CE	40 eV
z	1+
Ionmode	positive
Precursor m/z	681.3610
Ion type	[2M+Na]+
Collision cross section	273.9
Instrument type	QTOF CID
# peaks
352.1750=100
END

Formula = C17H23N5O2
Precursor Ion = C34H46N10NaO4+
Fragments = 352.1750 C17H23N5NaO2+
Rdbe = 9
